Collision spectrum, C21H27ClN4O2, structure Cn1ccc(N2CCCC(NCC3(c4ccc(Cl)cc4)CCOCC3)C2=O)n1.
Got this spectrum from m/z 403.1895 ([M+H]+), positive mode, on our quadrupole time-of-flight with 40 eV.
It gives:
strong (>30%): 150.1030 [C8H12N3+]
medium (5-30%): 125.0155 [C7H6Cl+] 163.0314 [C10H8Cl+] 177.1138 [C9H13N4+] 178.0982 [C9H12N3O+] 191.1293 [C10H15N4+] 278.1302 [C16H21ClNO+]
weak (<5%): 70.0648 [C4H8N+] 98.0717 [C4H8N3+] 156.0933 [C12H12+] 165.0469 [C10H10Cl+] 190.1214 [C12H16NO+] 191.0626 [C12H12Cl+] 195.1246 [C9H15N4O+]
